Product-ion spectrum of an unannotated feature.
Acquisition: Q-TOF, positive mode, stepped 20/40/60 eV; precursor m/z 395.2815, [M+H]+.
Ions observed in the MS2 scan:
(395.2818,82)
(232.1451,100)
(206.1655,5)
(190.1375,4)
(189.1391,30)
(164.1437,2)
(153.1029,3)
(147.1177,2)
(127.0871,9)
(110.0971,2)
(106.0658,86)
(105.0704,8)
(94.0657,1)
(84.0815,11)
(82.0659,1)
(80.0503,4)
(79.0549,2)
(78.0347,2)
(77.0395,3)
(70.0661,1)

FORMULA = C24H34N4O
SMILES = Cc1cccc(C(C)(C)CNC(=O)NC2CCN(C(C)c3ccncc3)CC2)c1
